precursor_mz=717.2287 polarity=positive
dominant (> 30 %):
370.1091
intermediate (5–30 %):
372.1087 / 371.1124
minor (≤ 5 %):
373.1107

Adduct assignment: [2M+Na]+. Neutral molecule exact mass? 347.1191. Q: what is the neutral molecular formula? C18H21NO4S. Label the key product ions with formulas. 370.1091 C18H21NNaO4S+. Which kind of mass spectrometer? Bruker timsTOF Pro 2. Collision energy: 20 eV. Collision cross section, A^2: 257.4.
